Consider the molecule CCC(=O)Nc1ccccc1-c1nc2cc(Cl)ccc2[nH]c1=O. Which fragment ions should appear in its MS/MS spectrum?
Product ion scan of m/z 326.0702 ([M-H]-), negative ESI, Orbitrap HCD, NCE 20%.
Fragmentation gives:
# abundant [>30%]
326.069
# less abundant [5-30%]
252.032,270.043
# low abundance [<5%]
72.045
